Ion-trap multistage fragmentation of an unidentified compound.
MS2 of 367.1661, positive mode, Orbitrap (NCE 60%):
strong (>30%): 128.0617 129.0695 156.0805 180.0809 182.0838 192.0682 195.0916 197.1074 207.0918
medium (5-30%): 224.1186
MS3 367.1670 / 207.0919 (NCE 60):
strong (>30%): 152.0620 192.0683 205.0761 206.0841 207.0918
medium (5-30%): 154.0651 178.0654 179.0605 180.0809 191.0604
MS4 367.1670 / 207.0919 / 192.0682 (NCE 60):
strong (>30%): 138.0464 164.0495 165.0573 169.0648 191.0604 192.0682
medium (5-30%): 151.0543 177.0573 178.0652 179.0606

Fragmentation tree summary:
C22H19N6+, minus C8H8N4 gives C14H11N2+, minus CH3 gives C13H8N2+
Q: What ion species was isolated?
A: [M+H]+
Q: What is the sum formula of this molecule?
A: C22H18N6
Q: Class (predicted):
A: Benzene and substituted derivatives / Benzonitriles
Q: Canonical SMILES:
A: Cc1cc(C=CC#N)cc(C)c1Nc1ccnc(Nc2ccc(C#N)cc2)n1
Q: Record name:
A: Rilpivirine
